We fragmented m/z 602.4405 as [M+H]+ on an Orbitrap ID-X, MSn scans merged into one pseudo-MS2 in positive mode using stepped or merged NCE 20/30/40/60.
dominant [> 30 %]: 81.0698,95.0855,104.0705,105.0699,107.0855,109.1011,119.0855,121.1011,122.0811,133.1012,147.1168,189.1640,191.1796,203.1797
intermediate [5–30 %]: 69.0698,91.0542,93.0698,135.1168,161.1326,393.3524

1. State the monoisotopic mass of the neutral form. 601.4342
2. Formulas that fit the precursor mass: C34H61F2NO3S (-1.3 ppm), C36H59NO6 (-1.7 ppm), C32H55F4N5O (-1.7 ppm), C32H60F5NOS (+2.7 ppm); 50 CHNOPSFCl formulas within 5 ppm
3. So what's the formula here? C36H59NO6
4. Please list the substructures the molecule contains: ester, alcohol, primary amine, steroid-type tetracycle
5. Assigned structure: C=C(C)C1CCC2(C(=O)OCC(N)(CO)CO)CCC3(C)C(CCC4C5(C)CCC(OC(C)=O)C(C)(C)C5CCC43C)C12
